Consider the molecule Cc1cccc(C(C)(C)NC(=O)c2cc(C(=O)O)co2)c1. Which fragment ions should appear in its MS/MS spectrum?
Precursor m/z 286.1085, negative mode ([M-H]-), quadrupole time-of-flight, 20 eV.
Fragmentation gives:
109.0170 / 16 C5H3NO2-
110.0251 / 6 C5H4NO2-
227.0952 / 7 C14H13NO2-
242.1192 / 100 C15H16NO2-
286.1109 / 5 C16H16NO4-
Collision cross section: 184.2
